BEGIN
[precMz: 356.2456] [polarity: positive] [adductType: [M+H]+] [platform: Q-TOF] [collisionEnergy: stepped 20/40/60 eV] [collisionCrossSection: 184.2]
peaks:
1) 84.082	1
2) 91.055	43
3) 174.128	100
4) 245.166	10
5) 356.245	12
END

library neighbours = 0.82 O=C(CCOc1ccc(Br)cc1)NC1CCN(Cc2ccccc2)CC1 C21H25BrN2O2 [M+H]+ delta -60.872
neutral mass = 355.2372
candidate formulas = C18H34N3O2P (-1.5 ppm), C19H34ClN3O (-2.0 ppm), C20H29N5O (+3.1 ppm); 18 CHNOPSFCl formulas within 10 ppm
formula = C20H29N5O
fragments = 245.166 C15H21N2O+, 174.128 C12H16N+, 91.055 C7H7+
diagnostic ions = 91.055 = benzyl/tropylium
smiles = CC(C)c1nncn1CCNC(=O)C1CCCCN1Cc1ccccc1
